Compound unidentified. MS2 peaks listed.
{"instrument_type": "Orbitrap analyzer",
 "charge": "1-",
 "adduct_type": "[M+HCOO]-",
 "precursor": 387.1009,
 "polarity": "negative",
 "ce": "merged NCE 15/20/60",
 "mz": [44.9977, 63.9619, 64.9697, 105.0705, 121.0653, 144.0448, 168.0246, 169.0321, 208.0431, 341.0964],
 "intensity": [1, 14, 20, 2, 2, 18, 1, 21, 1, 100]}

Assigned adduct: [M+HCOO]-. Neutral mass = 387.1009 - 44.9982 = 342.1027 Da.
Accurate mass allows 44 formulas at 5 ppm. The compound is C18H18N2O3S (-3.3 ppm, 11 rings plus double bonds).
Observed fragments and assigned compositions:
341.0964 C18H17N2O3S-, loss of formic acid from the adduct (CH2O2)
169.0321 C8H9O2S-, loss of C11H10N2O3
144.0448 C9H6NO-, loss of C10H13NO4S
64.9697 HO2S-, loss of C19H18N2O3
63.9619 O2S-, loss of C19H19N2O3
Substructure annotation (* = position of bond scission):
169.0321 *S(=O)(=O)c1ccc(C)c(C)c1
144.0448 *c1cncc(-c2ccco2)c1
Formula C18H18N2O3S - structure c1ncc(CNS(=O)(=O)c2ccc(C)c(C)c2)cc1-c1ccco1.
